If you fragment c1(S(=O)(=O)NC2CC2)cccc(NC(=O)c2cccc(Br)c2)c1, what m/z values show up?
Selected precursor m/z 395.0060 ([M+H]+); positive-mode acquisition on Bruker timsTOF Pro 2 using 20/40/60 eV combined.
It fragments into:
Ion m/z|Relative intensity
69.0563|5
154.9463|38
154.9502|58
159.1101|5
182.9434|15
182.9476|100
195.0689|48
255.9737|32
256.0437|63
293.9116|5
296.9067|5
